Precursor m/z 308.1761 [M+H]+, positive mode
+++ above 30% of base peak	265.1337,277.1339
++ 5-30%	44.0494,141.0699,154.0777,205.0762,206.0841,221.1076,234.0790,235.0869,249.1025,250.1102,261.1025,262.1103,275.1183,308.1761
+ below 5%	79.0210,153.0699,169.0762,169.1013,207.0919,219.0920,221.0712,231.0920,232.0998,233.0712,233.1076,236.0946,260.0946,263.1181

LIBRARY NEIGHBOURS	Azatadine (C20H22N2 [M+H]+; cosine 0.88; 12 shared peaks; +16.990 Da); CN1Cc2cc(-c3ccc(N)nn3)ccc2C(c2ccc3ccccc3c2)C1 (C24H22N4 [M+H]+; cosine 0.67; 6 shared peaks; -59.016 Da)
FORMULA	C19H21N3O
NEUTRAL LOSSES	CH5N (methylamine) to 277.1339
SMILES	CN1CCC(=C2c3ccccc3CCn3c(C=O)cnc32)CC1
NAME	Alcaftadine
INSTRUMENT	Orbitrap ID-X, MSn scans merged into one pseudo-MS2
COLLISION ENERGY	NCE 20/30/40/60 merged
